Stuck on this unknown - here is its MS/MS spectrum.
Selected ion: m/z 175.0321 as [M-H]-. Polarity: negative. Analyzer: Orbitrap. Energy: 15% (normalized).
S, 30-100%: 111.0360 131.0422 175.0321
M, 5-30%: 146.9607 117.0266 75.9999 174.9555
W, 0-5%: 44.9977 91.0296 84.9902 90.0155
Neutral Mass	176.0397
Precursor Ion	C6H5F2N2O2-
Fragments	131.0422 C5H5F2N2-, 117.0266 C4H3F2N2-, 111.0360 C5H4FN2-
Neutral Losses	CO2 (carbon dioxide) to 131.0422
Formula	C6H6F2N2O2
Rdbe	4
Groups	carboxylic acid, pyrazole
Smiles	O=C(O)Cn1ccc(C(F)F)n1
